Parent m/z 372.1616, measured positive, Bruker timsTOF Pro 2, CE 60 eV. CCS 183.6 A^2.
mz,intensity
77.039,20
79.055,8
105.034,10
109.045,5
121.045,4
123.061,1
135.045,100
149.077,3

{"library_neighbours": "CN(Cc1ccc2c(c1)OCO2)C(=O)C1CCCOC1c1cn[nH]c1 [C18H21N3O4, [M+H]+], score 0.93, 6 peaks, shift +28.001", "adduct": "[M+H]+", "neutral_mass": "371.1533", "formula": "C21H22FNO4", "smiles": "CN(Cc1ccc2c(c1)OCO2)C(=O)C1(c2ccc(F)cc2)CCOCC1"}
